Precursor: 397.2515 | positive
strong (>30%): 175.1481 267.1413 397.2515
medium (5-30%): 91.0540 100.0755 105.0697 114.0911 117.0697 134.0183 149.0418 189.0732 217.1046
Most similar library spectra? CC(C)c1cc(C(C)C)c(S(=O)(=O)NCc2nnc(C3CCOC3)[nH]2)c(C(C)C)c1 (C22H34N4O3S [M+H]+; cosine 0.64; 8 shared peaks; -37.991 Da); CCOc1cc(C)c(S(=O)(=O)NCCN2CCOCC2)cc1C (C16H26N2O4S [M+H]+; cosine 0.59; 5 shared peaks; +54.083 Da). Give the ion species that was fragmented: [M+H]+. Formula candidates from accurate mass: C19H38F2N2S2 (-0.6 ppm), C21H36N2O3S (-1.1 ppm), C18H34F2N2O5 (+1.6 ppm), C29H32O (-2.8 ppm), C18H37FN2O4S (-4.0 ppm); 24 CHNOPSFCl formulas within 5 ppm. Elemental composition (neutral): C21H36N2O3S. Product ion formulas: 267.1413 C15H23O2S+; 114.0911 C6H12NO+; 100.0755 C5H10NO+; 91.0540 C7H7+. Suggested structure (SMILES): N1(CCNS(=O)(=O)c2c(C(C)C)cc(C(C)C)cc2C(C)C)CCOCC1. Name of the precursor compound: 2,4,6-triisopropyl-N-[2-(4-morpholinyl)ethyl]benzenesulfonamide. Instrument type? Orbitrap ID-X, MSn scans merged into one pseudo-MS2. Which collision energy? merged NCE 20/40/45/60.
